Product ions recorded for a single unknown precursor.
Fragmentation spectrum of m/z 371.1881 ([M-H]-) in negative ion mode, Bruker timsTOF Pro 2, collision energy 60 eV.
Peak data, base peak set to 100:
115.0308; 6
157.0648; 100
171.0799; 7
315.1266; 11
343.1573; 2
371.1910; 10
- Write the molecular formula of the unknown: C23H24N4O
- Structure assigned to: (1R,3R,5S)-8-[4-(5-methyl-4H-1,2,4-triazol-3-yl)benzoyl]-3-phenyl-8-azabicyclo[3.2.1]octane
- Which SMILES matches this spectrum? Cc1nc(-c2ccc(C(=O)N3C4CCC3CC(c3ccccc3)C4)cc2)n[nH]1
